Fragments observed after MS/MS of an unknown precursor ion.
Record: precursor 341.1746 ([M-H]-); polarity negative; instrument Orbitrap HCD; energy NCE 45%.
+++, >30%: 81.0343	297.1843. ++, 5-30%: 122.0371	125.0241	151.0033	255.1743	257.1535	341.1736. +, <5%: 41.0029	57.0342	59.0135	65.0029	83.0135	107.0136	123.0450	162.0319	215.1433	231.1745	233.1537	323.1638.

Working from [M-H]-: M = 341.1746 + 1.0073 = 342.1819 Da.
Even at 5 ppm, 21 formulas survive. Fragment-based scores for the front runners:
C15H27N4O3P -0.6 ppm, 97%
C14H23FN6O3 +0.9 ppm, 97%
C16H27ClN4O2 -1.1 ppm, 97%
C11H24F2N6O4 -2.4 ppm, 87%
C21H26O4 -3.6 ppm, 100%
Parsimony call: C21H26O4 (-3.6 ppm, RDBE 9) beats C15H27N4O3P, which covers the fragments equally but needs more heteroatom kinds.
Identify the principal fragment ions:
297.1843 C20H25O2-, loss of CO2
151.0033 C7H3O4-, loss of C14H22
125.0241 C6H5O3-, loss of C15H20O
122.0371 C7H6O2-, loss of C14H19O2
81.0343 C5H5O-, loss of C16H20O3
57.0342 C3H5O-, loss of C18H20O3
NP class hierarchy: Polyketides / Phloroglucinols
Organisms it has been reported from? Knema austrosiamensis, Horsfieldia glabra
Conclusion: 9-phenyl-1-(2,4,6-trihydroxyphenyl)nonan-1-one, C21H26O4, O=C(CCCCCCCCc1ccccc1)c1c(O)cc(O)cc1O.
